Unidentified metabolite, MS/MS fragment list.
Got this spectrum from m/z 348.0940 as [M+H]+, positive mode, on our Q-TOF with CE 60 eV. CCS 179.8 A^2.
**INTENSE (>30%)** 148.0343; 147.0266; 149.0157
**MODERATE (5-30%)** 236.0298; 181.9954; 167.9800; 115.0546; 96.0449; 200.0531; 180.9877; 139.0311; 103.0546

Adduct [M+H]+ -> M = 348.0940 - 1.0073 = 347.0867 Da
Elemental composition C17H18ClN3OS (+2.3 ppm, RDBE 10), picked from 85 formulas within 10 ppm.
Can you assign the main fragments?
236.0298 C12H11ClNS+, loss of C5H8N2O
200.0531 C12H10NS+, loss of C5H9ClN2O
96.0449 C5H6NO+, loss of C12H13ClN2S
The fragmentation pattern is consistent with Cc1cnc(CNC(C)c2nc(-c3ccc(Cl)cc3)c(C)s2)o1, formula C17H18ClN3OS.
